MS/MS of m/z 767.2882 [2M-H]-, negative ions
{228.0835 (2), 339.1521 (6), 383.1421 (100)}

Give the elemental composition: C21H21FN2O4. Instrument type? Bruker timsTOF Pro 2. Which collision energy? stepped 20/40/60 eV. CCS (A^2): 279.7.
